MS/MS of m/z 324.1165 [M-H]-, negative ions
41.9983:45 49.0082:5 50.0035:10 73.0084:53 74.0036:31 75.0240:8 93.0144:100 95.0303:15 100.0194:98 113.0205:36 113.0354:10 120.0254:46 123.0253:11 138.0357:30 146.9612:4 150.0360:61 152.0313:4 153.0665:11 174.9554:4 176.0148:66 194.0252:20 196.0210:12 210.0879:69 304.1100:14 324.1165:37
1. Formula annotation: C15H17F2N3O3
2. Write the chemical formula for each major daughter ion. 210.0879 C9H12N3O3-; 176.0148 C9H3FNO2-; 150.0360 C8H5FNO-; 93.0144 C6H2F-; 73.0084 C6H-
3. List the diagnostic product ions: 41.9983 = cyanate
4. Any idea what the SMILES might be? CC1CN(C(=O)CNC(=O)c2ccc(F)cc2F)CC(=O)N1C
5. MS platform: Orbitrap ID-X, MSn scans merged into one pseudo-MS2
6. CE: merged NCE 20/30/40/60
